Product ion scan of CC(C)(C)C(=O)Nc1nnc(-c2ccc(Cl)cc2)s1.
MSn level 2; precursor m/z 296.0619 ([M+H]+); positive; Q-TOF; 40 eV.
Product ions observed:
75.0020 19
111.0003 3 C6H4Cl+
125.0158 2 C7H6Cl+
137.0034 11
138.0107 14
142.9717 3
153.0218 12
169.9831 24
194.9783 4 C8H4ClN2S+
212.0050 100 C8H7ClN3S+
213.0034 9
296.0621 4 C13H15ClN3OS+
CCS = 170.4
